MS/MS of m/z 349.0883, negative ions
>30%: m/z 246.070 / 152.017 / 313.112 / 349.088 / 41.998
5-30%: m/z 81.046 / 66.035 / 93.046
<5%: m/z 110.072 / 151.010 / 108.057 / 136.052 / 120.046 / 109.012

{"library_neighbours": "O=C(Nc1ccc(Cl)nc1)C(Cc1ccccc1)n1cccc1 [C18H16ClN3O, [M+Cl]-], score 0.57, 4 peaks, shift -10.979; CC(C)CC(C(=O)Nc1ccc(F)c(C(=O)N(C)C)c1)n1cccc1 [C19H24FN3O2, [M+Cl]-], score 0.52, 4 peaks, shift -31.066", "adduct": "[M+Cl]-", "formula": "C16H18N4OS", "fragments": "313.112 C16H17N4OS-; 246.070 C12H12N3OS-; 152.017 C7H6NOS-", "neutral_losses": "ClH (hydrogen chloride) to 313.112", "diagnostic_ions": "41.998 = cyanate", "groups": "amide; thiophene; imidazole", "smiles": "O=C(CC(c1ccsc1)n1cccc1)NCCc1cnc[nH]1", "instrument": "Orbitrap ID-X, MSn scans merged into one pseudo-MS2", "collision_energy": "NCE 15/20/40/60 merged"}
